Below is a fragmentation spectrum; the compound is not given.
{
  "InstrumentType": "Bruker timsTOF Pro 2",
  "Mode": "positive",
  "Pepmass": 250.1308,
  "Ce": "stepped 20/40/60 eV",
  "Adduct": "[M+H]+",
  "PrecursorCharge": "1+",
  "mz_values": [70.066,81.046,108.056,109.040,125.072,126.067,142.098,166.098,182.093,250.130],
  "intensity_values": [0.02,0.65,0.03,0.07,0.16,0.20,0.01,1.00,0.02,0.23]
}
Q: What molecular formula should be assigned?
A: C11H15N5O2
Q: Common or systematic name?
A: N-[2-(3-methyl-1,2,4-oxadiazol-5-yl)propan-2-yl]-2-(1H-pyrazol-1-yl)acetamide
Q: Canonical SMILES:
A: Cc1noc(C(C)(C)NC(=O)Cn2cccn2)n1
